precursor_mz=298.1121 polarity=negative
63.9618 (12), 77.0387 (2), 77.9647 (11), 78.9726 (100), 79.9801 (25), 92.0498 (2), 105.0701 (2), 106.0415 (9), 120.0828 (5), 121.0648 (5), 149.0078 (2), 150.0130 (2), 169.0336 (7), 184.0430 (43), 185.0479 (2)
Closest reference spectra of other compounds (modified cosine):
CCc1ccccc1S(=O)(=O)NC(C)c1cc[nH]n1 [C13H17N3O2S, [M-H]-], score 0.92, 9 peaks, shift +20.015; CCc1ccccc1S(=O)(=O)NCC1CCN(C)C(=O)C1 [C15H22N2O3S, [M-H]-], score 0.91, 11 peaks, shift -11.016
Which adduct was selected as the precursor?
[M-H]-
Molecular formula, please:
C14H21NO4S
Mass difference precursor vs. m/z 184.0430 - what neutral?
C6H10O2
Output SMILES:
N(C(CC(C)C)C(=O)O)S(=O)(=O)c1ccccc1CC
MS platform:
Bruker timsTOF Pro 2
Energy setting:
60 eV
CCS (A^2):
178.0
